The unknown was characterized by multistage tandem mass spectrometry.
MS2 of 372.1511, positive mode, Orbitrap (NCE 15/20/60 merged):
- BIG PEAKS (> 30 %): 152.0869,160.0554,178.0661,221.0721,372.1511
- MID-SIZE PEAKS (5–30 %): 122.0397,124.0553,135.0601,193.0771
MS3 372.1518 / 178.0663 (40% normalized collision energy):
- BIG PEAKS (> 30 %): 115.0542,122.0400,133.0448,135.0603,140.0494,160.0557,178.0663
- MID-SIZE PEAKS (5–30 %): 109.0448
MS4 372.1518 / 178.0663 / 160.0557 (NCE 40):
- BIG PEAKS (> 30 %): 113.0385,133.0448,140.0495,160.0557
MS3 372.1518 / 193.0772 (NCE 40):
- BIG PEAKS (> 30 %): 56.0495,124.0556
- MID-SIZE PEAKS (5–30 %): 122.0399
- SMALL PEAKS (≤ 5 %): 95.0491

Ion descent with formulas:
C20H20F2N3O2+, minus C10H11FN2O gives C10H9FNO+, minus H2O gives C10H7FN+
C20H20F2N3O2+, minus C10H10FNO gives C10H10FN2O+
adduct: [M+H]+
formula: C20H19F2N3O2
smiles: C1CN(C(=O)NC2CCN(c3ccccc3F)C2=O)Cc2ccc(F)cc21
